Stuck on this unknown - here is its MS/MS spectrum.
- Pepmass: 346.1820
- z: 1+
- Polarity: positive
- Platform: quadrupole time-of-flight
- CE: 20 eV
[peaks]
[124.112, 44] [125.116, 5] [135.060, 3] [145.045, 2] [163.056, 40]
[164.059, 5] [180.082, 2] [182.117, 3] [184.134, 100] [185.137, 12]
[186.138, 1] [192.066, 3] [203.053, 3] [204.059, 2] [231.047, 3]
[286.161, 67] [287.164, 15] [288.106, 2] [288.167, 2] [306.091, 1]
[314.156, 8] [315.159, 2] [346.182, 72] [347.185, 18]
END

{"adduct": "[M+H]+", "neutral_mass": "345.1740", "formula": "C20H24FNO3", "groups": "ester, amide, methoxy, benzene ring, pyrrolidine, aryl fluoride", "smiles": "c1cc(F)ccc1C1CC1C(=O)N1C(C(=O)OC)CC2CCCCC21"}
